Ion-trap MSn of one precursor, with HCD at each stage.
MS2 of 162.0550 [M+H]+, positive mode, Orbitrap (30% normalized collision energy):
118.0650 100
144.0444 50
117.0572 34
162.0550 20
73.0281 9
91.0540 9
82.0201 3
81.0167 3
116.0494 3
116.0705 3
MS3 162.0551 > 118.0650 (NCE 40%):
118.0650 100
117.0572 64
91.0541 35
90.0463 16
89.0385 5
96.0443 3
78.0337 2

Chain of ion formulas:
C9H8NO2+ -(CO2)-> C8H8N+
What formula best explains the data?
C9H7NO2
Resolved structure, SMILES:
O=C(O)c1ccn2ccccc12
Name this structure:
Indolizine-1-carboxylic acid
